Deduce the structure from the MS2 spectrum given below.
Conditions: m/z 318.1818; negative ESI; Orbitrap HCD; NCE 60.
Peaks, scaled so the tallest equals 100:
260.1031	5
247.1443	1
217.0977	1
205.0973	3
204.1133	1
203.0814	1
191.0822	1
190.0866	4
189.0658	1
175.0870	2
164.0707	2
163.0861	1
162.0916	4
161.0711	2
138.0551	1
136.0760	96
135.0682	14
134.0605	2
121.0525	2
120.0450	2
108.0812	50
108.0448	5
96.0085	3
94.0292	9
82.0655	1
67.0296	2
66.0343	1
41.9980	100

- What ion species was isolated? [M-H]-
- Give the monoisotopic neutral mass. 319.1896
- Precursor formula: C17H24N3O3-
- Annotate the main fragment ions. 136.0760 C8H10NO-, 135.0682 C8H9NO-, 108.0812 C7H10N-, 94.0292 C5H4NO-, 41.9980 CNO-
- formula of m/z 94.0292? C5H4NO-
- Name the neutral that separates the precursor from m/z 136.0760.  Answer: C9H14N2O2
- Which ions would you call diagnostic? 41.9980 = cyanate
- Write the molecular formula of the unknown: C17H25N3O3
- Unsaturation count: 7
- Substructures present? amide, lactam, pyridine, piperazine
- Structure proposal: CC(C)CC1C(=O)NCCN1C(=O)c1cc(C(C)C)[nH]c(=O)c1
